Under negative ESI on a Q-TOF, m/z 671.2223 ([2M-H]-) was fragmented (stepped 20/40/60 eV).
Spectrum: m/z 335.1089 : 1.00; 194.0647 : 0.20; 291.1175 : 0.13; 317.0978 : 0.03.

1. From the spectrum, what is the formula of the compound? C16H20N2O4S
2. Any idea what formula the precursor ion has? C32H39N4O8S2-
3. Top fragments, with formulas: 291.1175 C15H19N2O2S-
4. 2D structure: O=C(O)C1C2CCCC2CN1C(=O)c1csc(C2CCCO2)n1
5. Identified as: 2-[2-(oxolan-2-yl)-1,3-thiazole-4-carbonyl]-octahydrocyclopenta[c]pyrrole-1-carboxylic acid
